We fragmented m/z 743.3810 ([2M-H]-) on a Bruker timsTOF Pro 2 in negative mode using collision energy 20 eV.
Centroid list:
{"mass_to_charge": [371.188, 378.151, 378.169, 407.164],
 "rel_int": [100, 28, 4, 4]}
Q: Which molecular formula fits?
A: C23H24N4O
Q: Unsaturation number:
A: 14
